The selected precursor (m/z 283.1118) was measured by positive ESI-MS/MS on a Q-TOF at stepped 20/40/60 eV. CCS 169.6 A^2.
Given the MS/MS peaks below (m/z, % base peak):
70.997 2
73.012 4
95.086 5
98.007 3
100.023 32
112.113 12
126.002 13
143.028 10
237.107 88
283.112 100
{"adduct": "[M+H]+", "formula": "C13H18N2O3S", "smiles": "Cc1ncsc1C(=O)NC1(C(=O)O)CCC(C)CC1"}
